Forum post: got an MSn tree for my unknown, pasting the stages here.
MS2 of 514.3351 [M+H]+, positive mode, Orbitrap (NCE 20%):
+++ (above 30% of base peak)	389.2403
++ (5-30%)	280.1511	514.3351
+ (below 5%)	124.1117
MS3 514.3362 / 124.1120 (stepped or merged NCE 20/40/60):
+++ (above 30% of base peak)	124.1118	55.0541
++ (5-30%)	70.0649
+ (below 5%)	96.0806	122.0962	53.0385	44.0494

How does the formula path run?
C29H42F2N5O+, minus C21H28F2N4O gives C8H14N+
{"formula": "C29H41F2N5O", "class": "Tropane alkaloids", "name": "Maraviroc", "smiles": "Cc1nnc(C(C)C)n1C1CC2CCC(C1)N2CCC(NC(=O)C1CCC(F)(F)CC1)c1ccccc1"}
